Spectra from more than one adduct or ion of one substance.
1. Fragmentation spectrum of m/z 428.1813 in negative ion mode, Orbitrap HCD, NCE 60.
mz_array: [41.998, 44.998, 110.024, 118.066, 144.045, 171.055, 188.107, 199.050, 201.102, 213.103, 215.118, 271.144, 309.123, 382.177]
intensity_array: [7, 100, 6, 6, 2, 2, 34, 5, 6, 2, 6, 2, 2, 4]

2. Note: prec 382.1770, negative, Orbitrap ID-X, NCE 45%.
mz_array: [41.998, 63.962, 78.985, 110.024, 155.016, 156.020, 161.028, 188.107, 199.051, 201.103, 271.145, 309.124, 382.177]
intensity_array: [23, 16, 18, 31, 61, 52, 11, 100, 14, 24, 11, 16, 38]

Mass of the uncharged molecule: 383.1831 from 428.1813 as [M+HCOO]-, 383.1843 from 382.1770 as [M-H]-.
- Predicted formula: C21H25N3O4
- Which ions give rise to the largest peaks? from the [M+HCOO]- precursor, 215.118 C13H15N2O-; 201.102 C12H13N2O-; 188.107 C12H14NO-; 110.024 C5H4NO2-; 41.998 CNO-
- Which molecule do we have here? 7-BUTANAMIDO-2-(FURAN-2-CARBONYL)-N,N-DIMETHYL-1,2,3,4-TETRAHYDROISOQUINOLINE-3-CARBOXAMIDE
- What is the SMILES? CN(C)C(=O)C1Cc2ccc(NC(=O)CCC)cc2CN1C(=O)c1ccco1
